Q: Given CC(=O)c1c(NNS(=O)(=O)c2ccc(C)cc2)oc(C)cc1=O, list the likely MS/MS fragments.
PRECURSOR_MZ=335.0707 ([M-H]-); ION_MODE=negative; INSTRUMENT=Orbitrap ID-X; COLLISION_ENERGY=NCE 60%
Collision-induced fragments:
    155.0175	100 "C7H7O2S-"
    63.9622	62 "O2S-"
    81.0345	32 "C5H5O-"
    91.0553	27 "C7H7-"
    107.0503	24 "C7H7O-"
    96.0329	15
    83.0137	14
    123.0453	5 "C7H7O2-"
